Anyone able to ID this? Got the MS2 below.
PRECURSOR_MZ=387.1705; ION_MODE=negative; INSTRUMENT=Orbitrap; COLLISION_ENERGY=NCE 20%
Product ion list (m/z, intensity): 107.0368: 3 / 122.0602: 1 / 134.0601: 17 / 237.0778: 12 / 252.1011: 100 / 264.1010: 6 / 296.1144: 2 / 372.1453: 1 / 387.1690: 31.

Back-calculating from [M-H]-, 387.1705 + 1.0073 yields a neutral mass of 388.1778 Da.
Q: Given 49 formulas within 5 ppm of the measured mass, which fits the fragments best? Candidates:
C19H25ClN6O -0.2 ppm, 98%
C18H25N6O2P +0.3 ppm, 98%
C14H22F2N8O3 -1.3 ppm, 100%
C24H24N2O3 -2.4 ppm, 100%
C15H26FN6O3P -2.6 ppm, 100%
Candidate C24H24N2O3 preferred (-2.4 ppm, RDBE 14); candidates such as C14H22F2N8O3 achieve the same coverage only with more heteroatom kinds.
Peak-by-peak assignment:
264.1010 C17H14NO2-, loss of C7H9NO
252.1011 C16H14NO2-, loss of C8H9NO
237.0778 C15H11NO2-, loss of C9H12NO
134.0601 C8H8NO-, loss of C16H15NO2
Structural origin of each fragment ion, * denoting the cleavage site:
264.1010 *C(=O)C(Cc1ccccc1)NC(=O)c1ccc(C)cc1
252.1011 *C(Cc1ccccc1)C(=O)Nc1ccc(OC)cc1
237.0778 *Oc1ccc(NC(=O)C(*)Cc2ccccc2)cc1
134.0601 *NC(=O)c1ccc(C)cc1
Output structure COc1ccc(NC(=O)C(Cc2ccccc2)NC(=O)c2ccc(C)cc2)cc1, formula C24H24N2O3.
